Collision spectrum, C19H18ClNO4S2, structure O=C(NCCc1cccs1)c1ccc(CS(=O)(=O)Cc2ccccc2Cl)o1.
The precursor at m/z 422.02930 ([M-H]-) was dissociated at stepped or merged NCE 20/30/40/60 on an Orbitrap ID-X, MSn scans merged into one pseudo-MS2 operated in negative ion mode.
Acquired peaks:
major (above 30% of base peak) | 125.01620 / 188.97755
moderate (5-30%) | 63.96227
minor (below 5%) | 187.97009 / 110.02466 / 212.07118 / 220.04332 / 79.95693 / 67.01886 / 422.02872
